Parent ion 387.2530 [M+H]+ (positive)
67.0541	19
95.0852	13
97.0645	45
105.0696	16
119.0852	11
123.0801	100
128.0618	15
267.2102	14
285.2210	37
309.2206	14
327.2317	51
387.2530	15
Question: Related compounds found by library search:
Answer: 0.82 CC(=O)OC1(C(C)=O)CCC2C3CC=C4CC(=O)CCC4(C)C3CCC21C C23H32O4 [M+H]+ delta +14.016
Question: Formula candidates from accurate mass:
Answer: C24H34O4 (0.0 ppm), C15H28F2N10 (-2.4 ppm), C14H36Cl2N8 (+4.5 ppm); 20 CHNOPSFCl formulas within 5 ppm
Question: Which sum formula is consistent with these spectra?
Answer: C24H34O4
Question: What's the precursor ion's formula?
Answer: C24H35O4+
Question: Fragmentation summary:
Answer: 327.2317 C22H31O2+, 285.2210 C20H29O+, 123.0801 C8H11O+, 97.0645 C6H9O+, 67.0541 C5H7+
Question: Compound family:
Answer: Steroids and steroid derivatives / Pregnane steroids
Question: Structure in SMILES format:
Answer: CC(=O)OC1(C(C)=O)CCC2C3CC(C)C4=CC(=O)CCC4(C)C3CCC21C
Question: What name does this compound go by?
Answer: Medroxyprogesterone Acetate,(S)
Question: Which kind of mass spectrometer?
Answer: Orbitrap ID-X, MSn scans merged into one pseudo-MS2
Question: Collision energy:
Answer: stepped or merged NCE 20/30/40/60
